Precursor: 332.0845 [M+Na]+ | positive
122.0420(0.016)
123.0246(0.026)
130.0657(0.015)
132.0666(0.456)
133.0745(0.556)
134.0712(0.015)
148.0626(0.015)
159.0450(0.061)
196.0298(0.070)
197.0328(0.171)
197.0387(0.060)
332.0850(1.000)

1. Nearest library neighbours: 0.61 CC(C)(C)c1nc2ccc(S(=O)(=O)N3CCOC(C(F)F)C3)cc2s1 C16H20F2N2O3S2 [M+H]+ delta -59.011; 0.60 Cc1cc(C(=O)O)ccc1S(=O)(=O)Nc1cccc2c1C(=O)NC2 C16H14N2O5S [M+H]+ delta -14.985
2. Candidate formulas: C14H16FN3O2S (+1.8 ppm), C11H17F2N3O3S (-1.9 ppm), C7H19ClF2N5O2P (+6.4 ppm), C12H20ClNO6 (-8.5 ppm); 46 CHNOPSFCl formulas within 10 ppm
3. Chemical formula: C14H16FN3O2S
4. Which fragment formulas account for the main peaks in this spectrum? 133.0745 C6H10N2Na+; 132.0666 C6H9N2Na+
5. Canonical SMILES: CC(C)n1cnc(S(=O)(=O)N2CCc3cccc(F)c32)c1
6. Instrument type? Bruker timsTOF Pro 2
7. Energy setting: stepped 20/40/60 eV
8. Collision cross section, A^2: 173.2
